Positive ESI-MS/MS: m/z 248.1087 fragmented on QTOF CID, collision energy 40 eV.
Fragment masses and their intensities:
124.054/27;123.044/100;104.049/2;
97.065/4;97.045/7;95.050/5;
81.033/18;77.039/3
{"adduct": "[M+H]+", "neutral_mass": "247.1009", "formula": "C14H14FNO2", "groups": "amide, benzene ring, furan, aryl fluoride", "smiles": "Cc1ccc(NC(=O)c2cc(C)oc2C)c(F)c1", "name": "N-(2-fluoro-4-methylphenyl)-2,5-dimethylfuran-3-carboxamide"}
